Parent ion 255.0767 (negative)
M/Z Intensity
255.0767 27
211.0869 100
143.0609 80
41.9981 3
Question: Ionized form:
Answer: [M-H]-
Question: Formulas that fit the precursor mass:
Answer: C10H16F3O2P (-0.1 ppm), C9H12F4N2O2 (+1.9 ppm), C9H21ClN2S2 (+2.0 ppm), C14H12N2O3 (-3.2 ppm), C6H14ClFN6O2 (-4.3 ppm); 12 CHNOPSFCl formulas within 5 ppm
Question: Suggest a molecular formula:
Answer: C14H12N2O3
Question: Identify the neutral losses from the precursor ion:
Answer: CO2 (carbon dioxide) to 211.0869
Question: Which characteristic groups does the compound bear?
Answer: carboxylic acid; amide; benzene ring; pyridine
Question: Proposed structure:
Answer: O=C(O)C1CC1C(=O)Nc1ccc2ncccc2c1
Question: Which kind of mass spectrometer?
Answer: Orbitrap ID-X
Question: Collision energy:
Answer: NCE 20/30/60 merged
